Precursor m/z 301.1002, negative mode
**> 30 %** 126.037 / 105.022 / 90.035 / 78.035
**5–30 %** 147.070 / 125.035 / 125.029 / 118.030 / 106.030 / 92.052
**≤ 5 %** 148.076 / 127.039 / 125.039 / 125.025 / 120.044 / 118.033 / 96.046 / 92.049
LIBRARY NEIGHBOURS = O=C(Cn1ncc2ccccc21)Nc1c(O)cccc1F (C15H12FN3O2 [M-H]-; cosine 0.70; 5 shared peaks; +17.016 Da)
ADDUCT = [M-H]-
FORMULA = C16H15FN2O3
FRAGMENTS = 126.037 C6H5FNO-, 105.022 C6H3NO-, 90.035 C6H4N-
SMILES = CCC(=O)Nc1cccc(C(=O)Nc2ccc(O)cc2F)c1
INSTRUMENT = Bruker timsTOF Pro 2
COLLISION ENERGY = 60 eV
CCS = 177.7
